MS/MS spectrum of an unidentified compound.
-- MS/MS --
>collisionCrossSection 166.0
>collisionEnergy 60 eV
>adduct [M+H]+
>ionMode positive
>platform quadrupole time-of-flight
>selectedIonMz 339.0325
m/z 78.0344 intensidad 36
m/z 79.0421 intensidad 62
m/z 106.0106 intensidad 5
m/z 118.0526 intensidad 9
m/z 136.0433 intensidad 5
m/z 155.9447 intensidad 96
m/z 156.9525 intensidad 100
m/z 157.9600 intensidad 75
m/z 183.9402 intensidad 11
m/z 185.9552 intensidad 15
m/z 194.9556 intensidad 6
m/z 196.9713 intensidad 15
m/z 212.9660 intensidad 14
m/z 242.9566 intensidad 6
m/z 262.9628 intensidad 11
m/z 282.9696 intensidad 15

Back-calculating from [M+H]+, 339.0325 - 1.0073 yields a neutral mass of 338.0252 Da.
Elemental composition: C12H14BrF3N2O, +3.1 ppm, RDBE 5.
Fragment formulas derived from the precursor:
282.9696 C8H7BrF3N2O+, loss of butene (C4H8)
185.9552 C6H5BrNO+, loss of C6H10F3N
157.9600 C5H5BrN+, loss of C7H10F3NO
156.9525 C5H4BrN+, loss of C7H11F3NO
155.9447 C5H3BrN+, loss of C7H12F3NO
79.0421 C5H5N+, loss of C7H10BrF3NO
78.0344 C5H4N+, loss of C7H11BrF3NO
Our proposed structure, CC(C)(C)N(CC(F)(F)F)C(=O)c1cncc(Br)c1, matches the formula C12H14BrF3N2O.
